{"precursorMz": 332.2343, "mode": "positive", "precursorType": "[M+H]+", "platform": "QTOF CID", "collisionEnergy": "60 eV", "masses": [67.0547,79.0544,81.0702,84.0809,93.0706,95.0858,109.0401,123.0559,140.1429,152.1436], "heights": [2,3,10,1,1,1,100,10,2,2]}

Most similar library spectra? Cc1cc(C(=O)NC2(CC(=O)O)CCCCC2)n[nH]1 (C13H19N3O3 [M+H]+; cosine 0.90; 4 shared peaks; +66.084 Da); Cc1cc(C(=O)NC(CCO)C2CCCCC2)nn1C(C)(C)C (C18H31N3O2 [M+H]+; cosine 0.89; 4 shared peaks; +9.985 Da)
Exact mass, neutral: 331.2260
Candidate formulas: C19H29N3O2 (+3.2 ppm), C14H27F2N7 (-7.8 ppm), C12H26FN9O (+7.8 ppm), C24H29N (-9.0 ppm); 13 CHNOPSFCl formulas within 10 ppm
Suggest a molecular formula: C19H29N3O2
Calculated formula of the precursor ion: C19H30N3O2+
Translate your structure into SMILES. Cc1cc(C(=O)N2CCCC3CCCCC32)n(C2CCOCC2)n1
Record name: rac-(4aR,8aR)-1-[3-methyl-1-(oxan-4-yl)-1H-pyrazole-5-carbonyl]-decahydroquinoline
